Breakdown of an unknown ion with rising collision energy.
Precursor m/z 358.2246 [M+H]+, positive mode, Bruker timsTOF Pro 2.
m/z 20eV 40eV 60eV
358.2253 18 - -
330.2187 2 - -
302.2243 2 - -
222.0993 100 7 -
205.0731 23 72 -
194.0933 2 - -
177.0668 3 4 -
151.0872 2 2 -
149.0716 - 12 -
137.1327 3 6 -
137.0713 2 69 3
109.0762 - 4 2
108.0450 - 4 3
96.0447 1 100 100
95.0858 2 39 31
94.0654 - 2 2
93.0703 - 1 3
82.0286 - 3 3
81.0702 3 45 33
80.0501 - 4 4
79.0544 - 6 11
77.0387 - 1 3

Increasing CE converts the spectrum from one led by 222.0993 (C9H12N5O2+) to one led by 96.0447 (C5H6NO+).
Q: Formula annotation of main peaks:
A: 222.0993 C9H12N5O2+; 205.0731 C9H9N4O2+; 96.0447 C5H6NO+; 95.0858 C7H11+; 81.0702 C6H9+; 79.0544 C6H7+
Q: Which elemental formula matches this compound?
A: C19H27N5O2
Q: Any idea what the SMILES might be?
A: Cc1cc(Cn2nnc(C(=O)NC3CCC4CCCCC4C3)c2C)on1
